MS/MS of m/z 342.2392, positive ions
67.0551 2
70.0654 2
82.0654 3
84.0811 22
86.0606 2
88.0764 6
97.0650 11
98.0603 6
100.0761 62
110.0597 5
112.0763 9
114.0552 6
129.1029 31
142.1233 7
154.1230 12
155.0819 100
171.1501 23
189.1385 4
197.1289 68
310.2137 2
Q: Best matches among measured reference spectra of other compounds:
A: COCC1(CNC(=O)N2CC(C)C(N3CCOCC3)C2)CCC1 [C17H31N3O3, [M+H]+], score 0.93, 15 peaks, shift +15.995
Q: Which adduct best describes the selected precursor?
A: [M+H]+
Q: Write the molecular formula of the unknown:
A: C17H31N3O4
Q: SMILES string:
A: O(C)C1COCCC1CNC(=O)N1CC(C)C(N2CCOCC2)C1
Q: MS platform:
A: Bruker timsTOF Pro 2
Q: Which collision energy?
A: 40 eV
Q: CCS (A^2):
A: 186.7
